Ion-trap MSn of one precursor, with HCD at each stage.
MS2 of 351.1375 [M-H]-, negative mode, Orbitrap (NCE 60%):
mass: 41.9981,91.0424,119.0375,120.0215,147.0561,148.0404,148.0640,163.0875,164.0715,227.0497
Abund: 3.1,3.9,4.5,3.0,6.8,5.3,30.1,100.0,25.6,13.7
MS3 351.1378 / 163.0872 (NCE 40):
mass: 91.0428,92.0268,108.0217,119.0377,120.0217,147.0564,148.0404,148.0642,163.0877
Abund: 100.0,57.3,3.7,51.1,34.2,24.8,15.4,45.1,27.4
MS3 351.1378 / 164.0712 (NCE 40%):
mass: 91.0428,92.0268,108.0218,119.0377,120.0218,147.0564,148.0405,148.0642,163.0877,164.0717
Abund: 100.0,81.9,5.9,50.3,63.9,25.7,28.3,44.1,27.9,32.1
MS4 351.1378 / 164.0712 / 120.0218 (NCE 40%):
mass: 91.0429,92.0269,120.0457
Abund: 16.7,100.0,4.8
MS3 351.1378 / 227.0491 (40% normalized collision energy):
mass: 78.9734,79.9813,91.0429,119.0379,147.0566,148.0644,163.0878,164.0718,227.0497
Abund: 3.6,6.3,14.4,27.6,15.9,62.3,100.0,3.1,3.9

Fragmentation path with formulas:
C17H23N2O4S-, minus C8H12O gives C9H11N2O3S-
formula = C17H24N2O4S
smiles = c1(S(=O)(=O)NC(=O)C2C(C)(C)C2(C)C)ccc(C(=O)N(C)C)cc1
